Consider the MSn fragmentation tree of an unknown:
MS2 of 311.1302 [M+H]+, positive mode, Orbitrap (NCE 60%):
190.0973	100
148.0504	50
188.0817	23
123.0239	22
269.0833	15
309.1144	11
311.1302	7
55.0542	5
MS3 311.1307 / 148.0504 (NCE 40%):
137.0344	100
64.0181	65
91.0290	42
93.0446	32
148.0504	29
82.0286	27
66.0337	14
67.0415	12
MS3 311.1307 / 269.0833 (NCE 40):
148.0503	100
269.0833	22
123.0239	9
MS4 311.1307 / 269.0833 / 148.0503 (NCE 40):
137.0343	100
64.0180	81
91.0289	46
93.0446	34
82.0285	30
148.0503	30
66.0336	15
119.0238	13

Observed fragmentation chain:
C17H16FN4O+, minus C10H10FN gives C7H6N3O+
C17H16FN4O+, minus C3H6 gives C14H10FN4O+, minus C7H4FN gives C7H6N3O+
formula: C17H15FN4O
smiles: Fc1ccccc1-c1nc(-c2ccnc(N3CCCC3)c2)no1
name: 4-[5-(2-FLUOROPHENYL)-1,2,4-OXADIAZOL-3-YL]-2-(PYRROLIDIN-1-YL)PYRIDINE
